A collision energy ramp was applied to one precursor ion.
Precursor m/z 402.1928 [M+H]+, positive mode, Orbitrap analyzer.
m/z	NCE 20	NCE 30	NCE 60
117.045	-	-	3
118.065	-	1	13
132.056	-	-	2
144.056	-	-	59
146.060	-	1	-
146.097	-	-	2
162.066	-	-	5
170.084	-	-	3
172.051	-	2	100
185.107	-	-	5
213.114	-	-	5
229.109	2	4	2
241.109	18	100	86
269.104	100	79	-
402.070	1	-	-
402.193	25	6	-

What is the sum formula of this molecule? C23H23N5O2
Suggested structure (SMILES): CCCc1nnc2c(=O)n(CC(=O)N3CCCc4ccccc43)c3ccccc3n12
